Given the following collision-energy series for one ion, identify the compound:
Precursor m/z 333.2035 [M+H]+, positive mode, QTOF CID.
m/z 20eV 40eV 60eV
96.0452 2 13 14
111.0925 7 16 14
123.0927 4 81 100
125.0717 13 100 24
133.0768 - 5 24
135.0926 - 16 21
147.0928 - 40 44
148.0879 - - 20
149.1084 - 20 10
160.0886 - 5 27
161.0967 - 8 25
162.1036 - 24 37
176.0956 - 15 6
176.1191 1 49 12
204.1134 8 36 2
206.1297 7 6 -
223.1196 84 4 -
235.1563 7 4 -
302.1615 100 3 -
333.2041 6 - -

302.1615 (C15H20N5O2+) is most intense at low collision energy but is overtaken by 123.0927 (C7H11N2+) at high collision energy.
FRAGMENTS	302.1615 C15H20N5O2+; 223.1196 C10H15N4O2+; 204.1134 C11H14N3O+; 176.1191 C10H14N3+; 162.1036 C9H12N3+; 160.0886 C9H10N3+; 149.1084 C9H13N2+; 148.0879 C8H10N3+
FORMULA	C16H24N6O2
SMILES	CCc1noc(CNC2CC(=O)N(C)C2c2c(C)nn(C)c2C)n1
